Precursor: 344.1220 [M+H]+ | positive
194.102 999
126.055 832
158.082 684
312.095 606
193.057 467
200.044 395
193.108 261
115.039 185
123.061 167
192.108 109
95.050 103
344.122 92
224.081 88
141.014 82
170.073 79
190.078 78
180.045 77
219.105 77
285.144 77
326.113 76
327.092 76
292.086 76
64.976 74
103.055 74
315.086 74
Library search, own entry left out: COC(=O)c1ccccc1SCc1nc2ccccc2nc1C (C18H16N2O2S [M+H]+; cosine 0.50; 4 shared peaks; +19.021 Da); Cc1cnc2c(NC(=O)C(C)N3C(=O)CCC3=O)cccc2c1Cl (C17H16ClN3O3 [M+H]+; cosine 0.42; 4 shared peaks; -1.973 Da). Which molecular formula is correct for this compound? C15H16F3N3O3. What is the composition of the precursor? C15H17F3N3O3+. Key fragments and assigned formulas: 312.095 C14H13F3N3O2+, 158.082 C7H12NO3+, 126.055 C6H8NO2+. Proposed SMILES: N#Cc1nc(NCC(C(=O)O)C2CCOCC2)ccc1C(F)(F)F. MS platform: Bruker timsTOF Pro 2. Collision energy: stepped 20/40/60 eV. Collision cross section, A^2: 247.5.
